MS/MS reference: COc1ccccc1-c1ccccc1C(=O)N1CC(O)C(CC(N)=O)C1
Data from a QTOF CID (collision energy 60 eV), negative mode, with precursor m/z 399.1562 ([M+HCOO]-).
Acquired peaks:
strong (>30%): 194.0610 [C13H8NO-] 218.0603 [C15H8NO-]
medium (5-30%): 208.0755 [C14H10NO-]
weak (<5%): 234.0565 [C15H8NO2-] 242.0967
